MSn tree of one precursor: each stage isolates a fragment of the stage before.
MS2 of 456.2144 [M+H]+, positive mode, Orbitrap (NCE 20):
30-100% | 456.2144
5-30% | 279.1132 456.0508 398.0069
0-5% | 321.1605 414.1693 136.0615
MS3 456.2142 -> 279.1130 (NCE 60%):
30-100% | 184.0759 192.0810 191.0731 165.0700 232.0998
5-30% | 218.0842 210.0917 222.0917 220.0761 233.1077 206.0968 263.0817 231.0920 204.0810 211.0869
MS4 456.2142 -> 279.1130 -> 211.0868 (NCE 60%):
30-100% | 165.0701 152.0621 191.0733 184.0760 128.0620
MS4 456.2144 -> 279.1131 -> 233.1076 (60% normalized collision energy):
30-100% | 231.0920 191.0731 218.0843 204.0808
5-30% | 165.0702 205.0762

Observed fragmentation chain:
C25H26N7O2+ -(C8H11N5)-> C17H15N2O2+ -(CH2O2)-> C16H13N2+
formula: C25H25N7O2
smiles: CC(Nc1ncnc(N)c1C#N)c1cc2cccc(-c3ccc(=O)n(C)c3)c2c(=O)n1C(C)C
